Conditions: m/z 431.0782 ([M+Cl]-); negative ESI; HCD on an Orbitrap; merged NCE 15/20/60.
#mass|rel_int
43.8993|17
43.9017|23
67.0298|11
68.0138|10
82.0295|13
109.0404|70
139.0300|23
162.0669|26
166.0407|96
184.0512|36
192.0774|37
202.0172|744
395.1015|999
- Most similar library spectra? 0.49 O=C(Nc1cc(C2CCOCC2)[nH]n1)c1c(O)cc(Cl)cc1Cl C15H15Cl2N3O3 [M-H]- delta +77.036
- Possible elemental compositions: C14H17ClF4N6O (-0.1 ppm), C24H19ClF2O (-1.1 ppm), C19H19ClF6 (+2.1 ppm), C19H17ClN6O2 (-3.4 ppm), C12H25FO11S (-3.4 ppm); 93 CHNOPSFCl formulas within 5 ppm
- Predicted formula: C19H17ClN6O2
- Fragmentation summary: 395.1015 C19H16ClN6O2-, 202.0172 C10H5ClN3-, 166.0407 C10H4N3-
- Which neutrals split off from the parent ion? ClH (hydrogen chloride) to 395.1015
- Functional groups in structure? amide, ketone, nitrile, benzene ring, pyrazole, aryl chloride
- Annotated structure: CC(=O)c1cc(C(=O)NC(C)Cn2ccc(-c3ccc(C#N)c(Cl)c3)n2)[nH]n1
